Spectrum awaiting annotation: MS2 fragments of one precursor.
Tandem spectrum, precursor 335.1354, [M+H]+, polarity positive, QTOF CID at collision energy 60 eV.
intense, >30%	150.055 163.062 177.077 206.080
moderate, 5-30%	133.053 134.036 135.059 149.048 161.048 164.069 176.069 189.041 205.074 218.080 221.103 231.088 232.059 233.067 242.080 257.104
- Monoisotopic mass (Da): 334.1277
- Best-matching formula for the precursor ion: C15H19N4O5+
- Determine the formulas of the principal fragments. 257.104 C13H13N4O2+; 221.103 C10H13N4O2+; 177.077 C8H9N4O+; 163.062 C7H7N4O+; 133.053 C6H5N4+
- Seeing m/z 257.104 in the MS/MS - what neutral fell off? C2H6O3
- Candidate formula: C15H18N4O5
- List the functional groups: ester, amide, methoxy, benzene ring
- Please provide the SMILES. COC(=O)CCC(=O)Nc1nnc(-c2ccc(OC)cc2OC)[nH]1
- Assigned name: methyl 3-{[5-(2,4-dimethoxyphenyl)-4H-1,2,4-triazol-3-yl]carbamoyl}propanoate
